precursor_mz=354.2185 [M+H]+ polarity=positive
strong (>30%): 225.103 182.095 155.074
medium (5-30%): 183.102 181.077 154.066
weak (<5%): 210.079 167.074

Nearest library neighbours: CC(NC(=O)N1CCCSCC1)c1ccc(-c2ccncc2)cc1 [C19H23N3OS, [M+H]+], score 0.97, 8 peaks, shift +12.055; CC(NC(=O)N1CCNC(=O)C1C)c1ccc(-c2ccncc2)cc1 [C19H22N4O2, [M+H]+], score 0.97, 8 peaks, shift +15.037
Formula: C21H27N3O2
Functional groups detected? methoxy, urea, benzene ring, pyridine, piperidine
Elucidated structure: COC1CCN(C(=O)NC(C)c2ccc(-c3ccncc3)cc2)C(C)C1
So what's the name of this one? 4-methoxy-2-methyl-N-{1-[4-(pyridin-4-yl)phenyl]ethyl}piperidine-1-carboxamide
MS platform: Bruker timsTOF Pro 2
Which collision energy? 60 eV
Collision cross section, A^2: 203.3
